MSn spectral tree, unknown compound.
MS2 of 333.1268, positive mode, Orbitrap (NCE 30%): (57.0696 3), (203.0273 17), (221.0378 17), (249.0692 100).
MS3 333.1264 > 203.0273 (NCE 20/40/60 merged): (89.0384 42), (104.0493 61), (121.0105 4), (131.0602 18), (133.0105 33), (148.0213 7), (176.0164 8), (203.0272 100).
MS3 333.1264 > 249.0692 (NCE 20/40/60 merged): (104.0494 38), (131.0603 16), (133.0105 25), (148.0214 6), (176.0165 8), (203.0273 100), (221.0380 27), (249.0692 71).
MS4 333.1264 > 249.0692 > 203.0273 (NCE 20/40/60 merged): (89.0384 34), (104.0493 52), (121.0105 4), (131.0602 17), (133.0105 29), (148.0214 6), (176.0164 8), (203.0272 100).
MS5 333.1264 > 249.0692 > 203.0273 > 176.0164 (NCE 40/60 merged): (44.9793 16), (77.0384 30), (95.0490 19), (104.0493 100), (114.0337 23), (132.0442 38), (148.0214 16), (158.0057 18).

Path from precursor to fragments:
C17H21N2O3S+ -(C7H14O2)-> C10H7N2OS+
C17H21N2O3S+ -(C5H8O)-> C12H13N2O2S+ -(C2H6O)-> C10H7N2OS+ -(CHN)-> C9H6NOS+
State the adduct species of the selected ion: [M+H]+. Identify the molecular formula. C17H20N2O3S. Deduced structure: CCCCC(=O)Nc1nc(-c2ccccc2)c(C(=O)OCC)s1.
